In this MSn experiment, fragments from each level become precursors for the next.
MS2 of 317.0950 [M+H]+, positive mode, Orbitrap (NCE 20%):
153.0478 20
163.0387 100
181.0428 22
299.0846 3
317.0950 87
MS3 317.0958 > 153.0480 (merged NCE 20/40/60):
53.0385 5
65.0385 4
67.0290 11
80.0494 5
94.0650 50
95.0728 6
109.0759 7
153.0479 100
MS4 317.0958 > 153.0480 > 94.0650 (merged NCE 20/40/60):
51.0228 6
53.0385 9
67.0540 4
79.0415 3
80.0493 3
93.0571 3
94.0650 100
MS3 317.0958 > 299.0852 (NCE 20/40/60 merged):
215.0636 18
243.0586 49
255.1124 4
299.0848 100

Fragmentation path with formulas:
C16H17N2O3S+ -(C9H8O3)-> C7H9N2S+ -(CHNS)-> C6H8N+
C16H17N2O3S+ -(H2O)-> C16H15N2O2S+
1. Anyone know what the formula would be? C16H16N2O3S
2. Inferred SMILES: Cc1cc(C)nc(SCC(=O)c2ccc3c(c2)OCCO3)n1
3. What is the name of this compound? 1-(2,3-dihydro-1,4-benzodioxin-6-yl)-2-[(4,6-dimethyl-2-pyrimidinyl)sulfanyl]ethanone
